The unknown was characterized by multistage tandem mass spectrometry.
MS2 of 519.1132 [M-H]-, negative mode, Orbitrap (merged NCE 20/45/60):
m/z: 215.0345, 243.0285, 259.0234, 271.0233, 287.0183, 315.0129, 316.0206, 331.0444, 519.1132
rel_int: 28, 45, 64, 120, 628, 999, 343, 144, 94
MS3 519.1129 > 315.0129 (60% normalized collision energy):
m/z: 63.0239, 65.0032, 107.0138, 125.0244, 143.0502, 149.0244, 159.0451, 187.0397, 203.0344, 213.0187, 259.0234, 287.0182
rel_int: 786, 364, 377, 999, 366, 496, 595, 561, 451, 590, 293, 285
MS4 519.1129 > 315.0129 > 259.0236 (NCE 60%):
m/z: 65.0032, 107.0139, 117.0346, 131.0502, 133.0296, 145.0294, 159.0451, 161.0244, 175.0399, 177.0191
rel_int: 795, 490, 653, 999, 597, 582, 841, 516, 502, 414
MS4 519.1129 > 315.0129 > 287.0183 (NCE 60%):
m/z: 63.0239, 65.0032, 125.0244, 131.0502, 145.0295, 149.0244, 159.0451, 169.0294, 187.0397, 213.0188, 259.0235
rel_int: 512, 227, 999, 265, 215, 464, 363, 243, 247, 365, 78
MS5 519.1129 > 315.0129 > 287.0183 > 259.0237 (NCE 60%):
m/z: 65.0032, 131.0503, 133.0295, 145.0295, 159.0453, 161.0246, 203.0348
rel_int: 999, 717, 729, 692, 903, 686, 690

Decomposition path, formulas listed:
C24H23O13- -(C9H16O5)-> C15H7O8- -(C2O2)-> C13H7O6-
C24H23O13- -(C9H16O5)-> C15H7O8- -(CO)-> C14H7O7- -(CO)-> C13H7O6-
{"formula": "C24H24O13", "class": "Flavonoids / Flavonoid glycosides", "np_class": "Shikimates and Phenylpropanoids; Flavonoids; Flavonols", "smiles": "C1(OC(C)=O)C(C)OC(Oc2c(-c3cc(O)c(OC)c(O)c3)oc3cc(O)cc(O)c3c2=O)C(O)C1O", "reported_from": "Syzygium cumini"}
